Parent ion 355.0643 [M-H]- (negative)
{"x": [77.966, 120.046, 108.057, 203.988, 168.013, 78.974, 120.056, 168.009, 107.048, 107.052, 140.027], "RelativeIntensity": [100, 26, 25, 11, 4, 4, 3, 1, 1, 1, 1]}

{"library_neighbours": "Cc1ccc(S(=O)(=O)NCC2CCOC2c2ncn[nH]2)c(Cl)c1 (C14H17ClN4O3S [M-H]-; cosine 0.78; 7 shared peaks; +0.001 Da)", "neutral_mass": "356.0710", "formula": "C14H17ClN4O3S", "fragments": "168.013 C7H6NO2S-; 108.057 C5H6N3-; 77.966 NO2S-", "groups": "sulfonamide, benzene ring, aryl chloride", "smiles": "Cc1cccc(Cl)c1S(=O)(=O)NCC1CCOC1c1ncn[nH]1", "instrument": "Bruker timsTOF Pro 2", "collision_energy": "60 eV", "ccs": "174.0"}
